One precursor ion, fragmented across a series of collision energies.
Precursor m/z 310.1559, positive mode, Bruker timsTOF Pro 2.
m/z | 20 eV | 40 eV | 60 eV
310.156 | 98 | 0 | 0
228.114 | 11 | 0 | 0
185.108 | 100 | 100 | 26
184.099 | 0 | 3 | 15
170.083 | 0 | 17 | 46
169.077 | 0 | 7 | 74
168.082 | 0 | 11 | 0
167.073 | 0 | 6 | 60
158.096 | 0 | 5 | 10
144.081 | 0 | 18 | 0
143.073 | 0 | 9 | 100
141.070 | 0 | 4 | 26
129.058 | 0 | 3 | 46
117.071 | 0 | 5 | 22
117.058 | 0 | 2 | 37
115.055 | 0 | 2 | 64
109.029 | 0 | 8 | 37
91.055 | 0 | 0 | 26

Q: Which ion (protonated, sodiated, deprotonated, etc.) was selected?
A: [M+H]+
Q: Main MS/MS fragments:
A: 228.114 C13H14N3O+; 185.108 C12H13N2+; 184.099 C12H12N2+; 170.083 C11H10N2+; 169.077 C11H9N2+; 168.082 C12H10N+; 167.073 C12H9N+; 117.058 C8H7N+
Q: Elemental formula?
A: C18H19N3O2
Q: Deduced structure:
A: Cc1cc(C)n(-c2ccccc2CNC(=O)c2occc2C)n1
